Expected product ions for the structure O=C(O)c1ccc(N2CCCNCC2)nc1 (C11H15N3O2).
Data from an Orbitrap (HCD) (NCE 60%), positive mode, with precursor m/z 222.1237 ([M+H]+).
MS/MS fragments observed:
≤ 5 %:
106.0285 [C6H4NO+]
5–30 %:
56.0492 [C3H6N+] 78.0335 [C5H4N+] 133.0394 [C7H5N2O+] 165.0657 [C8H9N2O2+]
> 30 %:
58.0649 [C3H8N+] 151.0499 [C7H7N2O2+]
